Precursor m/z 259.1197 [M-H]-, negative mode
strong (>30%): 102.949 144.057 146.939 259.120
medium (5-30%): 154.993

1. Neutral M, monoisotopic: 260.1273
2. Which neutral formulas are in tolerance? C13H24OS2 (+0.5 ppm), C10H20ClF3N2 (+1.0 ppm), C13H16N4O2 (-1.3 ppm), C8H17ClN8 (+1.9 ppm); 7 CHNOPSFCl formulas within 5 ppm
3. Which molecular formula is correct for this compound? C13H16N4O2
4. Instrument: Orbitrap ID-X
5. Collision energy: NCE 30
